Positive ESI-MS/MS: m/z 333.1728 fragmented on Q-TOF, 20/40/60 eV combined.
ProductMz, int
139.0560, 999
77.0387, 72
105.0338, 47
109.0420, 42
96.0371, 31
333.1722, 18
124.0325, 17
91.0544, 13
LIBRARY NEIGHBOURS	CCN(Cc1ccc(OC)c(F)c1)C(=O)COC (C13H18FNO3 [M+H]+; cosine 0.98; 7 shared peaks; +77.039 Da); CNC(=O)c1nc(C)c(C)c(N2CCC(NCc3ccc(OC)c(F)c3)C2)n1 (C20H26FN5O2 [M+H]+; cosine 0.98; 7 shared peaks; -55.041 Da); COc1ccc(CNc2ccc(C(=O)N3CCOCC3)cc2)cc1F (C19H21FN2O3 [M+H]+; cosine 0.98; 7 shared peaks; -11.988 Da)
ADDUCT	[M+H]+
CANDIDATE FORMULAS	C17H21FN4O2 (+2.0 ppm), C17H24N4OS (-4.7 ppm), C14H27F3O3S (+6.7 ppm); 40 CHNOPSFCl formulas within 10 ppm
FORMULA	C17H21FN4O2
FRAGMENTS	139.0560 C8H8FO+; 105.0338 C7H5O+; 96.0371 C6H5F+; 77.0387 C6H5+
SMILES	COc1ccc(CN2CCN(C(=O)c3cnn(C)c3)CC2)cc1F
